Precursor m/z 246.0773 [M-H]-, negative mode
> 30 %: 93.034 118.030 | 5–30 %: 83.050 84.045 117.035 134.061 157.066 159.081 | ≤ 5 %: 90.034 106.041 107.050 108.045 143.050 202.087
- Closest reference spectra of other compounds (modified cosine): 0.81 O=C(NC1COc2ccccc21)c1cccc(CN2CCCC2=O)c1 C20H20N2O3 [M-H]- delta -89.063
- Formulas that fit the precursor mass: C13H13NO4 (+0.5 ppm), C10H14FNO5 (-4.1 ppm), C14H14FNS (+6.0 ppm); 13 CHNOPSFCl formulas within 10 ppm
- Best-fit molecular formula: C13H13NO4
- Identify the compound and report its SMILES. O=C(O)C1(C(=O)NC2COc3ccccc32)CC1
- Which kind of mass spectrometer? Bruker timsTOF Pro 2
- Which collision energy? 40 eV
- CCS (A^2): 158.7
